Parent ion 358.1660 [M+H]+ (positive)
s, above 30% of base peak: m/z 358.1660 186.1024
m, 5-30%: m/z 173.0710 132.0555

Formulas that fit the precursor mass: C21H19N5O (-0.7 ppm), C12H25ClFN5O4 (+2.3 ppm), C12H27N3O7S (+4.9 ppm); 27 CHNOPSFCl formulas within 5 ppm. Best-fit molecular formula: C21H19N5O. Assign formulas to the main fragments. 186.1024 C11H12N3+; 173.0710 C10H9N2O+; 132.0555 C7H6N3+. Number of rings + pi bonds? 15. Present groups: nitrile; benzene ring; pyridine; piperidine. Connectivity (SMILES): N#Cc1ccnc(N2CCC(n3nc(-c4ccccc4)ccc3=O)CC2)c1. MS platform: Orbitrap ID-X. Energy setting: NCE 20.
